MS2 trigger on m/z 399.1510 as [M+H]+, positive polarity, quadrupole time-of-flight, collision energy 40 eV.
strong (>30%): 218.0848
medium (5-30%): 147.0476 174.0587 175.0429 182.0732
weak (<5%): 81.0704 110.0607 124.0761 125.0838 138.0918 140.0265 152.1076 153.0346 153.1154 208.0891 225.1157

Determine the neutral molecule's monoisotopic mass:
398.1431
Which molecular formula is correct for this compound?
C19H27ClN2O3S
Top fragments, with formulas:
225.1157 C12H18ClN2+; 218.0848 C9H16NO3S+; 182.0732 C10H13ClN+; 175.0429 C7H11O3S+; 174.0587 C7H12NO2S+; 147.0476 C6H11O2S+; 110.0607 C6H8NO+
Tentative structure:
CC1(C)CN(c2ccc(Cl)cc2)CCN1C(=O)CC1CCCS(=O)(=O)C1
